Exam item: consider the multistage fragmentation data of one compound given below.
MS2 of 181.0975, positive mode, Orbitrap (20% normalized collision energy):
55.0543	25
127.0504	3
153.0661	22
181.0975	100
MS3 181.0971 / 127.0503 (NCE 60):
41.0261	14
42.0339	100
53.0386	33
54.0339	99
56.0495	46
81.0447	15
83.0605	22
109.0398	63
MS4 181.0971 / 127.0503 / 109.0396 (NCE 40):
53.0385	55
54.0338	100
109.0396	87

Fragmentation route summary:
C9H13N2O2+, minus C4H6 gives C5H7N2O2+, minus H2O gives C5H5N2O+
Adduct: [M+H]+
Formula: C9H12N2O2
Smiles: Cn1ncc(C2CCC2)c1C(=O)O
